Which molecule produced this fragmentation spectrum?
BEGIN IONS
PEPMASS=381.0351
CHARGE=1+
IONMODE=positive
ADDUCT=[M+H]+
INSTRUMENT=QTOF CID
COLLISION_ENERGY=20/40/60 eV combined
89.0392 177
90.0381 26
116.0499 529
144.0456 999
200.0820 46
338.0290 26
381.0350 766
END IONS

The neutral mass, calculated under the [M+H]+ assumption, is 381.0351 - 1.0073 = 380.0278 Da.
Allowing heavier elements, C18H13BrN4O fits at +1.4 ppm (RDBE 14).
Fragment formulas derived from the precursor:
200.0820 C11H10N3O+, loss of C7H4BrN
144.0456 C9H6NO+, loss of C9H8BrN3
116.0499 C8H6N+, loss of C10H8BrN3O
89.0392 C7H5+, loss of C11H9BrN4O
Pieces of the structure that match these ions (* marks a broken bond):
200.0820 *Cc1cccc(C(=O)Nc2cnn(*)c2)c1
144.0456 *C(=O)c1cccc(CC#N)c1
116.0499 *c1cccc(CC#N)c1
89.0392 *Cc1cccc(*)c1
Structure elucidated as N#CCc1cccc(C(=O)Nc2cnn(-c3ccccc3Br)c2)c1; its formula is C18H13BrN4O.
